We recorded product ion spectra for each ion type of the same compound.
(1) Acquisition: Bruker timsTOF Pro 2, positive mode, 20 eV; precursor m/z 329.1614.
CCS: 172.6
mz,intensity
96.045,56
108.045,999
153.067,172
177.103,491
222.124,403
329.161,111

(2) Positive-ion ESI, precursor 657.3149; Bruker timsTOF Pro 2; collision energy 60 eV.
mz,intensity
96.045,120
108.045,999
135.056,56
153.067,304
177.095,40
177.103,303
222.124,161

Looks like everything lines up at 328.1541 from 329.1614 as [M+H]+, 328.1538 from 657.3149 as [2M+H]+ neutral.
State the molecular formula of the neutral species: C17H20N4O3. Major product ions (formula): from the [2M+H]+ precursor, 222.124 C11H16N3O2+; 177.103 C10H13N2O+; 153.067 C7H9N2O2+; 108.045 C6H6NO+; 96.045 C5H6NO+. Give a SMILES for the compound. O=C(c1cc[nH]c1C)N1CCC(Oc2ccnc(C(=O)NC)c2)C1.
